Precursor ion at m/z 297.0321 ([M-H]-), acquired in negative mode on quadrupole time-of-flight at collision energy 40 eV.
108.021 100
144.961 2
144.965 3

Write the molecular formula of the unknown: C12H12Cl2N4O. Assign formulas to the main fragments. 108.021 C4H2N3O-. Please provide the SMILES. CN(Cc1ccc(Cl)c(Cl)c1)C(=O)Nc1cn[nH]c1.
